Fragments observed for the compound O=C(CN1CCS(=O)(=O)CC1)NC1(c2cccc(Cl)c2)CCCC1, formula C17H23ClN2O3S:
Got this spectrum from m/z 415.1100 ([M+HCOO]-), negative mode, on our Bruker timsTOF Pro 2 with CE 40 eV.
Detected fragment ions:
78.986 0.05; 139.087 0.06; 220.053 0.04; 251.096 1.00; 252.093 0.03; 263.095 0.02; 277.112 0.46; 305.144 0.24; 369.105 0.02
CCS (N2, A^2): 194.0
